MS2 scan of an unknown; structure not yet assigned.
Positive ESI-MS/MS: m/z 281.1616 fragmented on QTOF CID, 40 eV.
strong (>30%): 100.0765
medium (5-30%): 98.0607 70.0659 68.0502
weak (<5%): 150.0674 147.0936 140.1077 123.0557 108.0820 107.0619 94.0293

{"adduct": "[M+H]+", "formula": "C13H20N4O3", "smiles": "COC1CC(c2nc(C)no2)N(C(=O)CNC2CC2)C1"}
